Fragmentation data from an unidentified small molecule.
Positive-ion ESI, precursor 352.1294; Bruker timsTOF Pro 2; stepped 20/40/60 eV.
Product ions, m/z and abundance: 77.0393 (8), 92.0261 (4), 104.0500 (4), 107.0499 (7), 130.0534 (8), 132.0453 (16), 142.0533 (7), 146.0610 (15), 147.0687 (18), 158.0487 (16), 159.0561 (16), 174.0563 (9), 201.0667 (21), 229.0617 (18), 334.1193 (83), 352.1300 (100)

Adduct [M+H]+ -> M = 352.1294 - 1.0073 = 351.1221 Da
Accurate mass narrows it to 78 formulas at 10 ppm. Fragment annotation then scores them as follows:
C19H17N3O4 +0.6 ppm, 100%
C14H18ClN7O2 +3.1 ppm, 100%
C13H18N7O3P +3.6 ppm, 100%
Parsimony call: C19H17N3O4 (+0.6 ppm, RDBE 13) beats C14H18ClN7O2, which covers the fragments equally but needs more heteroatom kinds.
Working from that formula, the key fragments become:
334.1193 C19H16N3O3+, loss of water (H2O)
229.0617 C12H9N2O3+, loss of C7H9NO
201.0667 C11H9N2O2+, loss of C8H9NO2
159.0561 C9H7N2O+, loss of C10H11NO3
158.0487 C9H6N2O+, loss of C10H12NO3
142.0533 C9H6N2+, loss of C10H12NO4
132.0453 C8H6NO+, loss of C11H12N2O3
107.0499 C7H7O+, loss of C12H11N3O3
77.0393 C6H5+, loss of C13H13N3O4; phenyl
Putative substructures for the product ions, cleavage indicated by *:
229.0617 *C(=O)c1nn(-c2ccc(OC)cc2)ccc1=O
201.0667 *c1nn(-c2ccc(OC)cc2)ccc1=O
This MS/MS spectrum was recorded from COc1ccc(NC(=O)c2nn(-c3ccc(OC)cc3)ccc2=O)cc1, which has the formula C19H17N3O4.
